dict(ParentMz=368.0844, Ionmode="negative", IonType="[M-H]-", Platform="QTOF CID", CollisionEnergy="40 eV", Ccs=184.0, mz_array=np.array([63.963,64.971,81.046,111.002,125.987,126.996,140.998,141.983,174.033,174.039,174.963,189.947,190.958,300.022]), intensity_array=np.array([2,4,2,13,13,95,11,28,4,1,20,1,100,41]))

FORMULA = C16H20ClN3O3S
GROUPS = sulfonamide; benzene ring; imidazole; aryl chloride
SMILES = Cn1cncc1CNS(=O)(=O)c1cc(Cl)ccc1OCCC1CC1
NAME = 5-chloro-2-(2-cyclopropylethoxy)-N-[(1-methyl-1H-imidazol-5-yl)methyl]benzene-1-sulfonamide
